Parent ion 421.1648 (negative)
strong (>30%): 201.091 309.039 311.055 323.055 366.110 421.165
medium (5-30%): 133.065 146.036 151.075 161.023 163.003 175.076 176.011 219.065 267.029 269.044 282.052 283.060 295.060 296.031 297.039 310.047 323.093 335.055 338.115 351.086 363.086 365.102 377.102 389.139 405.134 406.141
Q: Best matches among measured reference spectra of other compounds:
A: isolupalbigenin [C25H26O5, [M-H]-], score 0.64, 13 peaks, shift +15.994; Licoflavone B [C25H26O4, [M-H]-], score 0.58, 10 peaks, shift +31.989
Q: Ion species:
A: [M-H]-
Q: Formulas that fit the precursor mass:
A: C19H27FN6S2 (-0.4 ppm), C25H26O6 (-2.0 ppm), C23H25F3O4 (+3.7 ppm), C22H27FO7 (-4.7 ppm); 87 CHNOPSFCl formulas within 5 ppm
Q: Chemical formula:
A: C25H26O6
Q: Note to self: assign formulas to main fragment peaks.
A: 366.110 C21H18O6-; 311.055 C17H11O6-; 201.091 C13H13O2-
Q: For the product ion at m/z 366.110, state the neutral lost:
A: C4H7
Q: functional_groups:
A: phenol; benzene ring; prenyl
Q: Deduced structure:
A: CC(C)=CCc1cc(-c2cc(=O)c3c(O)cc(O)c(CC=C(C)C)c3o2)cc(O)c1O
Q: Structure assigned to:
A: Epimedokoreanin B
Q: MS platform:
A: Orbitrap ID-X
Q: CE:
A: NCE 60%
